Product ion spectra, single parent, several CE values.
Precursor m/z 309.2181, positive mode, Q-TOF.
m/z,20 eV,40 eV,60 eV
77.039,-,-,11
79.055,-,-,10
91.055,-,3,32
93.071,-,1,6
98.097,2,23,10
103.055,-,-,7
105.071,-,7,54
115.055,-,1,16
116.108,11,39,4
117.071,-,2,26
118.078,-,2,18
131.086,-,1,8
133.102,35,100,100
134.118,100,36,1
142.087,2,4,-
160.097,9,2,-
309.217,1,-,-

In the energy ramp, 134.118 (C6H16NO2+) starts as the base peak and 133.102 (C10H13+) ends as it.
1. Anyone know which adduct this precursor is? [M+H]+
2. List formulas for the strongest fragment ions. 134.118 C6H16NO2+; 133.102 C10H13+; 118.078 C9H10+; 117.071 C9H9+; 116.108 C6H14NO+; 115.055 C9H7+; 105.071 C8H9+; 98.097 C6H12N+
3. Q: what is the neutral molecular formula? C17H28N2O3
4. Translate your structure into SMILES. Cc1cc(C)c(CNC(=O)N(CC(C)O)C(C)CO)c(C)c1
